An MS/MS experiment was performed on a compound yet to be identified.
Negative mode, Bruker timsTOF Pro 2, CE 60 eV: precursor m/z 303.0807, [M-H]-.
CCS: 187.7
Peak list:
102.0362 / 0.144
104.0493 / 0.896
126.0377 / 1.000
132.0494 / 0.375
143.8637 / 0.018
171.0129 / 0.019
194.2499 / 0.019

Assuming [M-H]-, subtracting the adduct gives 303.0807 + 1.0073 = 304.0880 Da for the neutral.
formula_candidates=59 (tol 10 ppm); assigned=C15H16N2O3S; error=-0.6 ppm; rdbe=9
The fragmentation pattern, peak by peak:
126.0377 C6H8NS-, loss of C9H7NO3
104.0493 C7H6N-, loss of C8H9NO3S
102.0362 C7H4N-, loss of C8H11NO3S
Our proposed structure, CC(C)c1ncc(C(=O)Nc2ccc(CC(=O)O)cc2)s1, matches the formula C15H16N2O3S.
